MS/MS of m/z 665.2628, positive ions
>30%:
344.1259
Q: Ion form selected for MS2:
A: [2M+Na]+
Q: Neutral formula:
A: C20H19NO3
Q: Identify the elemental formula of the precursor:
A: C40H38N2NaO6+
Q: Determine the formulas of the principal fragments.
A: 344.1259 C20H19NNaO3+
Q: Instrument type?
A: Bruker timsTOF Pro 2
Q: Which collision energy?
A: 40 eV
Q: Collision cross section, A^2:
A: 262.3
